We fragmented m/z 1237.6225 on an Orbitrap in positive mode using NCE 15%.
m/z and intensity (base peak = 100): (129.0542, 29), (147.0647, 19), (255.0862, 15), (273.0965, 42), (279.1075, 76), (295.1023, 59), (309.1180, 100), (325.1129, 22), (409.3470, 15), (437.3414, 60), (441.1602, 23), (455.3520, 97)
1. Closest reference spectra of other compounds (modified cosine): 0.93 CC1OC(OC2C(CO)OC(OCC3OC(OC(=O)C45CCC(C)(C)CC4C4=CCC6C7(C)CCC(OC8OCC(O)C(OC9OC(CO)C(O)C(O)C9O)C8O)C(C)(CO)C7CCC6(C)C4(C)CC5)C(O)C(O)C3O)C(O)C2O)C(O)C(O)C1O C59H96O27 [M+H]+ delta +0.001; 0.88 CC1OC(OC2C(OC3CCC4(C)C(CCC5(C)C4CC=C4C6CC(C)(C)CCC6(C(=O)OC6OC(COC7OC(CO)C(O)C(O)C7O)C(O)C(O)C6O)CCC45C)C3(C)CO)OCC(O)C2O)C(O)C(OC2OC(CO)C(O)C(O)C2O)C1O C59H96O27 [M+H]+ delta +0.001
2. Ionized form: [M+H]+
3. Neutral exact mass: 1236.6139
4. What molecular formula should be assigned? C59H96O27
5. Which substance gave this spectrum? Cauloside F
6. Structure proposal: CC1OC(OCC2OC(OCC3OC(OC(=O)C45CCC(C)(C)CC4C4=CCC6C7(C)CCC(OC8OCC(O)C(O)C8OC8OC(CO)C(O)C(O)C8O)C(C)(CO)C7CCC6(C)C4(C)CC5)C(O)C(O)C3O)C(O)C(O)C2O)C(O)C(O)C1O
7. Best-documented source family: Ranunculaceae
